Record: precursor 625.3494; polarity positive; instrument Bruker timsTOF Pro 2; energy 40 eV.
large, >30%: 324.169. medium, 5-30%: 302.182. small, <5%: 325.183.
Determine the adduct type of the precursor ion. [2M+Na]+
Q: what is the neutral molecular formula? C17H23N3O2
